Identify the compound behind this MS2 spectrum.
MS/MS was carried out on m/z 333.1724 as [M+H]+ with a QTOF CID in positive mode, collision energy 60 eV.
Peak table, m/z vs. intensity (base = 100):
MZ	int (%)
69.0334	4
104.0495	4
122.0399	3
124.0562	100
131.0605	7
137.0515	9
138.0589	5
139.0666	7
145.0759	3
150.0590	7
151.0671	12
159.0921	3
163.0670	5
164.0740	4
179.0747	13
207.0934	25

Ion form [M+H]+; neutral M computed as 333.1724 - 1.0073 = 332.1651.
Q: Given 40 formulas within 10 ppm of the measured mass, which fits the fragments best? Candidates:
C17H21FN4O2 +0.8 ppm, 100%
C10H18F2N10O +5.5 ppm, 100%
C12H24N6O3S +6.2 ppm, 93%
Fragment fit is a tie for C17H21FN4O2 and C10H18F2N10O. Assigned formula C17H21FN4O2 (+0.8 ppm, RDBE 9).
Peak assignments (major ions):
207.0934 C11H12FN2O+, loss of C6H10N2O
179.0747 C8H8FN4+, loss of C9H14O2
151.0671 C8H8FN2+, loss of C9H14N2O2
139.0666 C7H8FN2+, loss of C10H14N2O2
137.0515 C7H6FN2+, loss of C10H16N2O2
131.0605 C8H7N2+, loss of C9H15FN2O2
124.0562 C7H7FN+, loss of C10H15N3O2
Cleavage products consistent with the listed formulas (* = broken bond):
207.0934 *CNc1cc(N2CCCC2=O)ccc1F
124.0562 *CNc1cc(*)ccc1F
In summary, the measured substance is CC(C)(C)c1noc(CNc2cc(N3CCCC3=O)ccc2F)n1, of composition C17H21FN4O2.
